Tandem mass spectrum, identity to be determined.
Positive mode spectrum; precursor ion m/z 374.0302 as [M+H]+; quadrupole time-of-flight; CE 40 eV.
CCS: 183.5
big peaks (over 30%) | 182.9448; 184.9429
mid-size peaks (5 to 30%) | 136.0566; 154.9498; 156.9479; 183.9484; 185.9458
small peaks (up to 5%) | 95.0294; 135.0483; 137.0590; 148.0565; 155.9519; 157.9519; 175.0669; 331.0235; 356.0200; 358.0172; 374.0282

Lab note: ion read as [M+H]+, so M = 374.0302 - 1.0073 = 373.0229 Da.
Elemental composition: C17H13BrFN3O, +0.9 ppm, RDBE 12.
Major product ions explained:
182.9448 C7H4BrO+, loss of C10H10FN3
175.0669 C10H8FN2+, loss of C7H6BrNO
Substructures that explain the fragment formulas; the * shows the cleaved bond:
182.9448 *C(=O)c1cccc(Br)c1
175.0669 *c1cnn(-c2ccccc2F)c1C
Identified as Cc1c(NC(=O)c2cccc(Br)c2)cnn1-c1ccccc1F (molecular formula C17H13BrFN3O).
